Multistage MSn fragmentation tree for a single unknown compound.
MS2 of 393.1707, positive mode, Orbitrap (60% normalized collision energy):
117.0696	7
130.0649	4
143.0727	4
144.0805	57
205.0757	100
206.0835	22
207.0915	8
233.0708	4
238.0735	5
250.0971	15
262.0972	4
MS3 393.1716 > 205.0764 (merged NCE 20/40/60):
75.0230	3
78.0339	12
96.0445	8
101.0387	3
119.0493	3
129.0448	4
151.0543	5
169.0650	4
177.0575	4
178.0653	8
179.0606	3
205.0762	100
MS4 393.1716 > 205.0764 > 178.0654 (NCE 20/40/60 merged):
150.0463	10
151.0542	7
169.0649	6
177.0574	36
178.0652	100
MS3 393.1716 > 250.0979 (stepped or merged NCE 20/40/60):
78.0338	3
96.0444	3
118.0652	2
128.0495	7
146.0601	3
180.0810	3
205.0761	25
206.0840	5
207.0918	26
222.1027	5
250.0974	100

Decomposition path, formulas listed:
C25H21N4O+ -(C11H12N2O)-> C14H9N2+ -(CHN)-> C13H8N+
C25H21N4O+ -(C10H9N)-> C15H12N3O+
Q: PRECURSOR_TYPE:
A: [M+H]+
Q: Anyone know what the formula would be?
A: C25H20N4O
Q: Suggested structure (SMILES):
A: O=C(NCCc1c[nH]c2ccccc12)c1cc(-c2ccccn2)nc2ccccc12
